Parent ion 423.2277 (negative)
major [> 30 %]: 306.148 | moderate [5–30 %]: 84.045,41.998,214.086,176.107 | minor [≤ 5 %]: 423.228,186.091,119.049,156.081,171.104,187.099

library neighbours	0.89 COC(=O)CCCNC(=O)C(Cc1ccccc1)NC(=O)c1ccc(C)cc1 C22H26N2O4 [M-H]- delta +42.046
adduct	[M-H]-
neutral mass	424.2362
candidate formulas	C26H33FN2S (+0.3 ppm), C15H33ClF4N6O (+2.2 ppm), C23H31F3N2O2 (+2.9 ppm), C25H32N2O4 (-2.9 ppm), C21H28N8O2 (+3.4 ppm); 42 CHNOPSFCl formulas within 5 ppm
formula	C25H32N2O4
diagnostic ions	41.998 = cyanate
smiles	COC(=O)CCCNC(=O)C(Cc1ccccc1)NC(=O)c1ccc(C(C)(C)C)cc1
instrument	Orbitrap ID-X
collision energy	stepped or merged NCE 15/20/60
